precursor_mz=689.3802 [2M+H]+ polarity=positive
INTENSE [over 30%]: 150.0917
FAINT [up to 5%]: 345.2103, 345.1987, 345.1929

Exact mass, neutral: 344.1848
Give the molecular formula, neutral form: C18H24N4O3
Major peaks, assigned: 345.1929 C18H25N4O3+; 150.0917 C9H12NO+
Give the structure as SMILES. CCn1c(C)cc(C(=O)N2CC3COCC3(c3nnc(C)o3)C2)c1C
Which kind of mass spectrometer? Bruker timsTOF Pro 2
Energy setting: 40 eV
Collision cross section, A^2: 259.1
